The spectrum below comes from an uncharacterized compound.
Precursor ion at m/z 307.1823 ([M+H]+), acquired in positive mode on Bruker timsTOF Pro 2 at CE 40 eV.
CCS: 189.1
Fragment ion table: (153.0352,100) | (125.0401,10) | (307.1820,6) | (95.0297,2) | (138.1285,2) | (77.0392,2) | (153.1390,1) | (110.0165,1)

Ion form [M+H]+; neutral M computed as 307.1823 - 1.0073 = 306.1750.
Accurate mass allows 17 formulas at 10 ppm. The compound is C17H23FN2O2 (+2.2 ppm, 7 rings plus double bonds).
Main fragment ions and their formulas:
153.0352 C8H6FO2+, loss of C9H18N2
125.0401 C7H6FO+, loss of C10H18N2O
Assigned: 3-(4-fluoro-3-methoxybenzoyl)-3,9-diazaspiro[5.5]undecane / C17H23FN2O2 / COc1cc(C(=O)N2CCC3(CCNCC3)CC2)ccc1F
